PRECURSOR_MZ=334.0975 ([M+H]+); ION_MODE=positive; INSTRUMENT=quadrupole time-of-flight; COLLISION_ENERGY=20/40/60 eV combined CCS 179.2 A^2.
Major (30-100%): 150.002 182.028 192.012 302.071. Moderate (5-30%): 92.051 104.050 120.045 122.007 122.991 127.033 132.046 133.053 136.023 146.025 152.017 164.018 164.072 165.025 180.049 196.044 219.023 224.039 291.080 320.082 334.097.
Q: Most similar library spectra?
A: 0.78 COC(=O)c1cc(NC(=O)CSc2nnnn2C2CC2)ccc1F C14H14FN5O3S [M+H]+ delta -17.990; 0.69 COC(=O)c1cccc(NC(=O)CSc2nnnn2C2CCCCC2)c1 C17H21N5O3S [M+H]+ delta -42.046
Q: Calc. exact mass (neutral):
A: 333.0896
Q: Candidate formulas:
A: C15H21Cl2NO3 (+1.1 ppm), C16H16ClF4N (-1.6 ppm), C11H22ClFNO5P (-1.8 ppm), C14H15N5O3S (+2.0 ppm), C10H15N5O8 (-5.5 ppm); 75 CHNOPSFCl formulas within 10 ppm
Q: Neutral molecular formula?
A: C14H15N5O3S
Q: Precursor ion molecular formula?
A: C14H16N5O3S+
Q: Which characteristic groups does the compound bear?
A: ester, amide, methoxy, thioether, benzene ring
Q: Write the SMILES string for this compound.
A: O=C(CSc1nnnn1C1CC1)Nc1cccc(C(=O)OC)c1
